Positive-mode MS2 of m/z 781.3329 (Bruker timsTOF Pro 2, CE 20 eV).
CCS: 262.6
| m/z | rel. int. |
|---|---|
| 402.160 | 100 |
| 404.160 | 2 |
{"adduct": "[2M+Na]+", "neutral_mass": "379.1707", "formula": "C19H23F2N3O3"}
